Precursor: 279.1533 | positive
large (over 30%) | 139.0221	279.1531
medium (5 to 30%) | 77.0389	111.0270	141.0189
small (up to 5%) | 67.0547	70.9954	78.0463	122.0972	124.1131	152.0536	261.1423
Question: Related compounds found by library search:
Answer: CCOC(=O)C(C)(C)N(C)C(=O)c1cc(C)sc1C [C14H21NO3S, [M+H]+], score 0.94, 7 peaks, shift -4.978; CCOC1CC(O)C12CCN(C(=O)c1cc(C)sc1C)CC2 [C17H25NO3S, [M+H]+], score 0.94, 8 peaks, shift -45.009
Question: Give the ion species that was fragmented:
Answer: [M+H]+
Question: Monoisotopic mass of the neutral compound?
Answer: 278.1453
Question: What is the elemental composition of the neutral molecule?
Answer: C15H22N2OS
Question: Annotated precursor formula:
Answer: C15H23N2OS+
Question: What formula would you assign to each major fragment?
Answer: 139.0221 C7H7OS+, 111.0270 C6H7S+, 77.0389 C6H5+
Question: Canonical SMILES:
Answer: Cc1cc(C(=O)NCC2CCN(C3CC3)C2)c(C)s1
Question: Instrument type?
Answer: Bruker timsTOF Pro 2
Question: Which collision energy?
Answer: stepped 20/40/60 eV
Question: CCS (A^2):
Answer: 165.3
